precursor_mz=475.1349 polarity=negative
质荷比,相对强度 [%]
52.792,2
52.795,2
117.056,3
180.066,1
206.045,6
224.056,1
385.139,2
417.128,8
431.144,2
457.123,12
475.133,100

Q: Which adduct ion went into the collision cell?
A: [M-H]-
Q: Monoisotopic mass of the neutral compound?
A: 476.1431
Q: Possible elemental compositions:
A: C22H27ClF2O7 (+1.8 ppm), C22H24N2O10 (-1.9 ppm), C29H29ClS2 (+4.7 ppm); 194 CHNOPSFCl formulas within 5 ppm
Q: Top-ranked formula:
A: C22H24N2O10
Q: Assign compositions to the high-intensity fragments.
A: 457.123 C22H21N2O9-, 417.128 C20H21N2O8-, 206.045 C10H8NO4-
Q: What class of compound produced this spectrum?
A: Carboxylic acids and derivatives / Tetracarboxylic acids and derivatives
Q: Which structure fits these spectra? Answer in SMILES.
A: O=C(O)CN(CC(=O)O)c1ccccc1OCCOc1ccccc1N(CC(=O)O)CC(=O)O
Q: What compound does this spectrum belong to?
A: BAPTA
Q: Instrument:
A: Orbitrap ID-X
Q: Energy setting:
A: 20% (normalized)
